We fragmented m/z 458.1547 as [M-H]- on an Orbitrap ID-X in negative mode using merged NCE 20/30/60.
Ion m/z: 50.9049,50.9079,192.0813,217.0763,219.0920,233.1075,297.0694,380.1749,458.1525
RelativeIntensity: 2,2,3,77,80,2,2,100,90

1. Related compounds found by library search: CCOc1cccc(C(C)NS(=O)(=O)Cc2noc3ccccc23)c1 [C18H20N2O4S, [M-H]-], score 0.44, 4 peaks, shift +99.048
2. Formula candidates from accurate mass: C26H22F5NO (-0.4 ppm), C26H25N3O3S (+0.7 ppm), C24H27FNO5P (+1.9 ppm); 119 CHNOPSFCl formulas within 5 ppm
3. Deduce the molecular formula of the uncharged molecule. C26H25N3O3S
4. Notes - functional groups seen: amide; sulfonamide; benzene ring; pyridine
5. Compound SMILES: CCC(NC(=O)c1c(NS(C)(=O)=O)c(-c2ccccc2)nc2ccccc12)c1ccccc1
6. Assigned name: Pavinetant
